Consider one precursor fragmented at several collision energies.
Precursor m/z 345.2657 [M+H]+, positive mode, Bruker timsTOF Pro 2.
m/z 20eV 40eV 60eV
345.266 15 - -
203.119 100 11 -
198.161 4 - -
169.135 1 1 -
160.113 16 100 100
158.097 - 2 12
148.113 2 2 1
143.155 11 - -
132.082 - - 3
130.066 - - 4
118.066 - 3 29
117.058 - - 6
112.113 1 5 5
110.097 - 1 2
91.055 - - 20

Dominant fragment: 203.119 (C12H15N2O+) at low energy, 160.113 (C11H14N+) at high energy.
- Interpreted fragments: 203.119 C12H15N2O+, 160.113 C11H14N+, 158.097 C11H12N+, 143.155 C8H19N2+, 118.066 C8H8N+, 91.055 C7H7+
- Neutral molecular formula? C20H32N4O
- Identify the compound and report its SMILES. C1CCN(c2ccccc2CNC(=O)N(C)C2CCN(CC)CC2)C1
- Which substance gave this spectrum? 3-(1-ethylpiperidin-4-yl)-3-methyl-1-{[2-(pyrrolidin-1-yl)phenyl]methyl}urea
